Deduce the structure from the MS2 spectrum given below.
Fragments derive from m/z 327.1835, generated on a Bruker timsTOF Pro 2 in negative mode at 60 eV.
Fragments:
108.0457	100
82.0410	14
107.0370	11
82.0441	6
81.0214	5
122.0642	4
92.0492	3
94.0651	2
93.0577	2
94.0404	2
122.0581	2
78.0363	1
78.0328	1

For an [M-H]- ion, the uncharged species has mass 327.1835 + 1.0073 = 328.1908 Da.
The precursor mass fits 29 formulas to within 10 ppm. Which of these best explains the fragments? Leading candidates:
C15H25FN4O3 -0.9 ppm, 100%
C18H24N4O2 +2.6 ppm, 97%
C15H28N4O2S -7.7 ppm, 100%
The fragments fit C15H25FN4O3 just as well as C18H24N4O2, but the true formula is C18H24N4O2 (+2.6 ppm, RDBE 9).
Consistent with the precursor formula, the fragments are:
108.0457 C6H6NO-, loss of C12H17N3O
82.0410 C3H4N3-, loss of C15H19NO2
Putative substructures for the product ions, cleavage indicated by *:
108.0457 *n1cccc(C)c1=O
82.0410 *Nc1ccnn1*
Our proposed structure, Cc1cccn(CC(=O)Nc2ccnn2CC2CCCCC2)c1=O, matches the formula C18H24N4O2.
